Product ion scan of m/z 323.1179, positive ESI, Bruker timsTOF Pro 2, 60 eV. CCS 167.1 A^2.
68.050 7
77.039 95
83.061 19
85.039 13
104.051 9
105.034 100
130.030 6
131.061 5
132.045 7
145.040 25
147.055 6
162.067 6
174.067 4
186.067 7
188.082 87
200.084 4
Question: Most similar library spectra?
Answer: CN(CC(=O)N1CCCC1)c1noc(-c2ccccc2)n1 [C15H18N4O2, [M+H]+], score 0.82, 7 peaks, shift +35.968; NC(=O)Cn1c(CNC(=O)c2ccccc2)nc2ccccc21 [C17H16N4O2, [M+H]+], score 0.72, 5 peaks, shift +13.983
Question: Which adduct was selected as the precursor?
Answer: [M+H]+
Question: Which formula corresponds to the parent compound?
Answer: C14H18N4O3S
Question: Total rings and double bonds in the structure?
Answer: 8
Question: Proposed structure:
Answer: O=S(=O)(CC)N1CCN(c2noc(-c3ccccc3)n2)CC1
